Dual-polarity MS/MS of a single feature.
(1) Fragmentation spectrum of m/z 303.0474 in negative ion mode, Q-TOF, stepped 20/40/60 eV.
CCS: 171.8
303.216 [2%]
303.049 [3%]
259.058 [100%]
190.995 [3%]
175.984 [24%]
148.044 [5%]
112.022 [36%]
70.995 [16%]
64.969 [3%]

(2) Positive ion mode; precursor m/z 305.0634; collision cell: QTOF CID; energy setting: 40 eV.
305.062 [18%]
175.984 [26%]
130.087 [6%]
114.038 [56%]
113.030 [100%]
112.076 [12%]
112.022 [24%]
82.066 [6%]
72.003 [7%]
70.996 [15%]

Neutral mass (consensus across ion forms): 304.0547 from 303.0474 as [M-H]-, 304.0561 from 305.0634 as [M+H]+
Give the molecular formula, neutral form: C11H16N2O4S2
Formula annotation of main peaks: from the [M+H]+ precursor, 175.984 C5H6NO2S2+, 114.038 C5H8NS+, 113.030 C5H7NS+, 112.076 C6H10NO+, 112.022 C5H6NS+
Structure, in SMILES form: N1(S(=O)(=O)c2sc(C)nc2C)CC(C)C(C(=O)O)C1
